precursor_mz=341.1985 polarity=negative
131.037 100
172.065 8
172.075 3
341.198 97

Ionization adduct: [M-H]-
Determine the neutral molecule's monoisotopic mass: 342.2056
Deduce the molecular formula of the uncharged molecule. C19H26N4O2
Precursor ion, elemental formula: C19H25N4O2-
Suggested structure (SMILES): Cc1noc(-c2ccccc2)c1NC(=O)N1CCN(C)CC1C(C)C
Instrument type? Bruker timsTOF Pro 2
Energy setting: 20 eV
CCS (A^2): 194.1
